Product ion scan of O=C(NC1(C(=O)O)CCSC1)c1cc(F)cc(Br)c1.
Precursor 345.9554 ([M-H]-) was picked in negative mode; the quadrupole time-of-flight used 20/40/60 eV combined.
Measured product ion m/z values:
strong (>30%): 78.9196 [Br-] 255.9779 [C10H8BrFNO-]
medium (5-30%): 172.9405 [C6H3BrF-] 301.9651 [C11H10BrFNOS-] 345.9555 [C12H10BrFNO3S-]
weak (<5%): 214.9510
CCS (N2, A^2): 168.0
